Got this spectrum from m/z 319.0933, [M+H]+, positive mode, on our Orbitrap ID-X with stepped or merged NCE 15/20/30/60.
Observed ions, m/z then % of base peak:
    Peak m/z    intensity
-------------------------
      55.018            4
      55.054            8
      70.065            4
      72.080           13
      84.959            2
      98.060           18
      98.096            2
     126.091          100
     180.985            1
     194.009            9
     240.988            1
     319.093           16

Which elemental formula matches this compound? C16H18N2OS2
Give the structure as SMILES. O=C(CCSc1nc(-c2ccccc2)cs1)N1CCCC1
